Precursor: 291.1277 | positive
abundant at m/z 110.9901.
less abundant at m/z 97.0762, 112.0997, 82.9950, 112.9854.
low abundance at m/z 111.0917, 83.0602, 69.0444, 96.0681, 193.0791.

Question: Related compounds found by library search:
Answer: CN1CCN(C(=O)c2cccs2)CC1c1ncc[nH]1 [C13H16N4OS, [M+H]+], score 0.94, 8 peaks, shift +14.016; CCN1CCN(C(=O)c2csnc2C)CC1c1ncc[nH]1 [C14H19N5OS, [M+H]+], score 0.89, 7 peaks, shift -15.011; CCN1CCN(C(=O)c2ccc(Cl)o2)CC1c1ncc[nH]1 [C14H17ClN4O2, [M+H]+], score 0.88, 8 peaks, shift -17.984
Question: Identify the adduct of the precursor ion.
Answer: [M+H]+
Question: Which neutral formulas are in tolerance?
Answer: C9H21F2N2O4P (-1.0 ppm), C14H18N4OS (+1.0 ppm), C12H23N2O2PS (-4.7 ppm), C6H17ClF2N8O (+7.7 ppm), C10H20F2O7 (+9.4 ppm); 28 CHNOPSFCl formulas within 10 ppm
Question: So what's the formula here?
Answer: C14H18N4OS
Question: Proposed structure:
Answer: CCN1CCN(C(=O)c2cccs2)CC1c1ncc[nH]1
Question: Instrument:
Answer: Bruker timsTOF Pro 2
Question: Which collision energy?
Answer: 60 eV
Question: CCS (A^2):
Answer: 163.1
